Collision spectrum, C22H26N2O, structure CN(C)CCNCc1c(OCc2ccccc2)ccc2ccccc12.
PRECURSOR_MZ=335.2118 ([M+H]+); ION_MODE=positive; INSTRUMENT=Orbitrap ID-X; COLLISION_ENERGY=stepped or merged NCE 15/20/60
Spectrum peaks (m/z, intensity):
91.0538|100
219.1167|3
228.0935|4
229.1013|7
247.1116|88
335.2111|8
